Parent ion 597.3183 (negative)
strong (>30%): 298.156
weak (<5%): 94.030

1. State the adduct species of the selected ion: [2M-H]-
2. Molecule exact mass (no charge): 299.1634
3. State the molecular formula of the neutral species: C17H21N3O2
4. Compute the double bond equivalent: 9
5. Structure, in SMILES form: CC(C)C(CNC(=O)c1ccc(O)nc1)Nc1ccccc1
6. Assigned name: 6-hydroxy-N-[3-methyl-2-(phenylamino)butyl]pyridine-3-carboxamide
7. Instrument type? Bruker timsTOF Pro 2
8. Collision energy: 40 eV
9. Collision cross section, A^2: 249.1
